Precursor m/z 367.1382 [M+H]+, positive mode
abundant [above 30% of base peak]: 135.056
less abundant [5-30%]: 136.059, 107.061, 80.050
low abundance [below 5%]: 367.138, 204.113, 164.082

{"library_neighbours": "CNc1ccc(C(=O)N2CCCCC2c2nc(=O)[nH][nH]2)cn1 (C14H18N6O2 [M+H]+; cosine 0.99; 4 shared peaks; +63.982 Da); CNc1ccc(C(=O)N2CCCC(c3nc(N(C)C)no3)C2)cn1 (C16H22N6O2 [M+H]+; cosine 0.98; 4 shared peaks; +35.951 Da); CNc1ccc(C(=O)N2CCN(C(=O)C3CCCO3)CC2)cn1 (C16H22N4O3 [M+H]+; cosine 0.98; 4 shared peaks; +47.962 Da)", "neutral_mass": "366.1304", "formula": "C17H17F3N4O2", "precursor_ion": "C17H18F3N4O2+", "fragments": "135.056 C7H7N2O+, 107.061 C6H7N2+", "groups": "amide; pyridine; pyrrolidine; trifluoromethyl", "smiles": "CNc1ccc(C(=O)N2CCC(Oc3ccc(C(F)(F)F)cn3)C2)cn1", "instrument": "Bruker timsTOF Pro 2", "collision_energy": "20/40/60 eV combined", "ccs": "185.4"}
